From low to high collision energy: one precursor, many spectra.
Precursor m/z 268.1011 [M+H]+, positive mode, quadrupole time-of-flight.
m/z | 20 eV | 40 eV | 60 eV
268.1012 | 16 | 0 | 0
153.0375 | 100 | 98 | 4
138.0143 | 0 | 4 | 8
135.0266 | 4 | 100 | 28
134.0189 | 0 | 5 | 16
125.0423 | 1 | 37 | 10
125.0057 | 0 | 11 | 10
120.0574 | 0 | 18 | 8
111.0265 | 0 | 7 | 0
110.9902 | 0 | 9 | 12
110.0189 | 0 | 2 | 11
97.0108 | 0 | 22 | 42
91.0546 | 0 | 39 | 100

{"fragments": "153.0375 C8H9OS+; 135.0266 C8H7S+; 134.0189 C8H6S+; 125.0423 C7H9S+; 110.9902 C5H3OS+; 110.0189 C6H6S+", "formula": "C13H17NO3S", "smiles": "CC(C)c1ccsc1C(=O)N1CCC(C(=O)O)C1"}
